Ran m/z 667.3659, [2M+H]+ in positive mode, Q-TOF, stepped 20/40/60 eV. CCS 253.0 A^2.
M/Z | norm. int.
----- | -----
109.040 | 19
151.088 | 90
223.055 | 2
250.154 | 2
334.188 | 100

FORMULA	C16H23N5O3
SMILES	C1(c2nc(C)no2)C(C)OCCN1C(=O)c1cnn(C(C)C)c1C
